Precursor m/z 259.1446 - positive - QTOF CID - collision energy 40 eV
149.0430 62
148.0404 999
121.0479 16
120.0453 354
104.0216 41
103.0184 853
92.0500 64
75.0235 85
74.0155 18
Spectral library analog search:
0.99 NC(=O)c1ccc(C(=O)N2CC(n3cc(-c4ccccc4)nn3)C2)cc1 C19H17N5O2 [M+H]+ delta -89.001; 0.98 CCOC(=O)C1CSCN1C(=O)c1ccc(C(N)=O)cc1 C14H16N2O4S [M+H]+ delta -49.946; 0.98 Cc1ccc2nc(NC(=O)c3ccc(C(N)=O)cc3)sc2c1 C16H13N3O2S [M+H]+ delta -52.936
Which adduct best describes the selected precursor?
[M+H]+
Neutral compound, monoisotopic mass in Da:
258.1368
Best-fit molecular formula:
C15H18N2O2
What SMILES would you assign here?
C(N)(=O)c1ccc(C(=O)NC2(C3(C)CC3)CC2)cc1
